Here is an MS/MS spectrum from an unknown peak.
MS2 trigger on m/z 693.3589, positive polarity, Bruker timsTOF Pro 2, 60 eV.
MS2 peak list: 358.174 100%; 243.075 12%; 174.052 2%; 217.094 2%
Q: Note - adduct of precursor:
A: [2M+Na]+
Q: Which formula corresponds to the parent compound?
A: C17H25N3O4
Q: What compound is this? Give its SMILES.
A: CC(=O)Nc1cccc(OCCNC(=O)NC2CCC(O)CC2)c1
